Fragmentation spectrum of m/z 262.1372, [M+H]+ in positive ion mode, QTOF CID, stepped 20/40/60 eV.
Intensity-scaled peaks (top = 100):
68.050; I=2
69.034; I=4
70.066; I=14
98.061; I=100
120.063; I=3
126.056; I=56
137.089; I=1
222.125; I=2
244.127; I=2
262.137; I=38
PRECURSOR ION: C11H18F2N3O2+
FRAGMENTS: 126.056 C6H8NO2+; 98.061 C5H8NO+; 70.066 C4H8N+
DIAGNOSTIC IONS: 70.066 = pyrrolinium (proline/pyrrolidine immonium)
FORMULA: C11H17F2N3O2
SMILES: O=C(CN1CCCC1=O)NC1CNCCC1(F)F
